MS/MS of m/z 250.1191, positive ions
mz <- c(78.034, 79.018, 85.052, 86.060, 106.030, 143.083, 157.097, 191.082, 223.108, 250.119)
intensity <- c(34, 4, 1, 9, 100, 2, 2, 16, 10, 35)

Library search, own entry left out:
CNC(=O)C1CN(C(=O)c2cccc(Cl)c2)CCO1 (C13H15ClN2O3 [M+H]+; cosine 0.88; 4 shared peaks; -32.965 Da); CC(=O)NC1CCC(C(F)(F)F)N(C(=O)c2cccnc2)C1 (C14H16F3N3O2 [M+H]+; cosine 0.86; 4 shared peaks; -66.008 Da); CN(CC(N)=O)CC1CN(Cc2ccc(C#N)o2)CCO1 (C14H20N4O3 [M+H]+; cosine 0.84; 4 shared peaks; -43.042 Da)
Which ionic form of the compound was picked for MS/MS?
[M+H]+
Chemical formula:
C12H15N3O3
Compound:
4-[(5-cyanofuran-2-yl)methyl]-N-methylmorpholine-2-carboxamide
SMILES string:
CNC(=O)C1CN(Cc2ccc(C#N)o2)CCO1
MS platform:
Bruker timsTOF Pro 2
Energy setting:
stepped 20/40/60 eV
CCS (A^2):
157.4
